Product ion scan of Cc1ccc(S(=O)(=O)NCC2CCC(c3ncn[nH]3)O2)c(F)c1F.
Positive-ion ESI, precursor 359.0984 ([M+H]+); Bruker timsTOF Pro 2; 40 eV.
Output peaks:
strong (>30%): 133.064 134.072 190.998 [C7H5F2O2S+]
medium (5-30%): 83.048 [C5H7O+] 96.056 [C4H6N3+] 98.036 108.056 110.072 [C5H8N3+] 120.056 122.072 127.036 [C7H5F2+] 135.070 143.031 149.083 150.091 152.083 155.042
weak (<5%): 124.088
